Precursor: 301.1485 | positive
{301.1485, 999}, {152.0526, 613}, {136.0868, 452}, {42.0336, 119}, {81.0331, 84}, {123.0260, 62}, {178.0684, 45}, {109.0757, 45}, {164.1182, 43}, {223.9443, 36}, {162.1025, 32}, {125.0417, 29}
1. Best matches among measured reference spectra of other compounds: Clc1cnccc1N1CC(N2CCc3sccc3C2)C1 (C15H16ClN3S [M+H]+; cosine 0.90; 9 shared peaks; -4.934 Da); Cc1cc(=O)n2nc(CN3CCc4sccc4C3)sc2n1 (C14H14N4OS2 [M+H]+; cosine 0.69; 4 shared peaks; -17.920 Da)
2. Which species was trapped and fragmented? [M+H]+
3. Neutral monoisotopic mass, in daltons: 300.1409
4. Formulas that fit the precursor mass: C11H23F2N2O3P (-0.7 ppm), C10H19F3N4O3 (+1.0 ppm), C16H20N4S (+1.2 ppm), C13H21FN4OS (-2.6 ppm), C15H25ClN2S (-4.9 ppm); 15 CHNOPSFCl formulas within 5 ppm
5. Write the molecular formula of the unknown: C16H20N4S
6. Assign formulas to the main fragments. 178.0684 C10H12NS+, 152.0526 C8H10NS+, 136.0868 C7H10N3+, 123.0260 C7H7S+, 42.0336 C2H4N+
7. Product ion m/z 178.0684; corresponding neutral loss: C6H9N3
8. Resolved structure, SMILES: Cc1ncnc(N2CC(N3CCc4sccc4C3)C2)c1C
9. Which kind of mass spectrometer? Orbitrap ID-X
10. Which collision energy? merged NCE 20/30/45/60
